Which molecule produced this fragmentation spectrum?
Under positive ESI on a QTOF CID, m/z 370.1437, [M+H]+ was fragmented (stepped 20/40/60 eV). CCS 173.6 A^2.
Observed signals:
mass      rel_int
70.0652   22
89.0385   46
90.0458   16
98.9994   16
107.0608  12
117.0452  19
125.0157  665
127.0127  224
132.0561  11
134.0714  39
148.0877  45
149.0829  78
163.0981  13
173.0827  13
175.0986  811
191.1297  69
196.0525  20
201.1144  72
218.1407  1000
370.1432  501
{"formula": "C19H20ClN5O", "smiles": "Cc1nnc(N2CCN(C(=O)Cc3ccccc3Cl)CC2)c(C#N)c1C", "name": "3-{4-[2-(2-chlorophenyl)acetyl]piperazin-1-yl}-5,6-dimethylpyridazine-4-carbonitrile"}
